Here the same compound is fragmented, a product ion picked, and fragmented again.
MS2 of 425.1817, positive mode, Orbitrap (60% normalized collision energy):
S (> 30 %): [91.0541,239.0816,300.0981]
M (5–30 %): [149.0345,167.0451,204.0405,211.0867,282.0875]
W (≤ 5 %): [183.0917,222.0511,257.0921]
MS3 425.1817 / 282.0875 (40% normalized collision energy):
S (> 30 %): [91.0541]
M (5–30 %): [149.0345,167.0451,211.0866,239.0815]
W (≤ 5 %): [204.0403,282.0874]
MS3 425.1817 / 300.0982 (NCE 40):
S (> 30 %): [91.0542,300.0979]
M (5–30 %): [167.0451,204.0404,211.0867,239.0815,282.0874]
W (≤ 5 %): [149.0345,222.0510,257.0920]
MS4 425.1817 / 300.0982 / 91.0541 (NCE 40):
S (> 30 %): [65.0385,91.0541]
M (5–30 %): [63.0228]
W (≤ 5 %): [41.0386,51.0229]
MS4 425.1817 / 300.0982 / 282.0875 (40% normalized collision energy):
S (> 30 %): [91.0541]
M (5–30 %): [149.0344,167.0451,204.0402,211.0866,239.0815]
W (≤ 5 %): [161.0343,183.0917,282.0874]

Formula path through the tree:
C22H25N4O5+, minus C7H13NO2 gives C15H12N3O3+
C22H25N4O5+, minus C7H11NO gives C15H14N3O4+, minus C8H7N3O4 gives C7H7+
C22H25N4O5+, minus C7H11NO gives C15H14N3O4+, minus H2O gives C15H12N3O3+
adduct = [M+H]+
formula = C22H24N4O5
smiles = COC(=O)C1CCN(C(=O)c2cn(C)c3c(=O)n(Cc4ccccc4)c(=O)[nH]c23)CC1
